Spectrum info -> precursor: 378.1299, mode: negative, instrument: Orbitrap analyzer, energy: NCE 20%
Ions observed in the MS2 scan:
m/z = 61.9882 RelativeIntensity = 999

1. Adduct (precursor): [M+Cl]-
2. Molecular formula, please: C18H19F2N5
3. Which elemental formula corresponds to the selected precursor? C18H19ClF2N5-
